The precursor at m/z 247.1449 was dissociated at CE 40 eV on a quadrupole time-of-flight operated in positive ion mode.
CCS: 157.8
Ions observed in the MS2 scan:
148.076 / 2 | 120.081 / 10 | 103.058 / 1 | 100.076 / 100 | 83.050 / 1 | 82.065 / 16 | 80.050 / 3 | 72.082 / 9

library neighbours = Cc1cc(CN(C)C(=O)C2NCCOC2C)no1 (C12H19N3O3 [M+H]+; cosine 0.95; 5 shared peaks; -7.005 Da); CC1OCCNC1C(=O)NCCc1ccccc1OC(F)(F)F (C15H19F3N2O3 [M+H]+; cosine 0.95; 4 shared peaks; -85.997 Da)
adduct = [M+H]+
neutral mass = 246.1368
formula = C14H18N2O2
fragments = 120.081 C8H10N+, 100.076 C5H10NO+, 82.065 C5H8N+, 80.050 C5H6N+, 72.082 C4H10N+
smiles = CC1OCCNC1C(=O)N1CCc2ccccc21
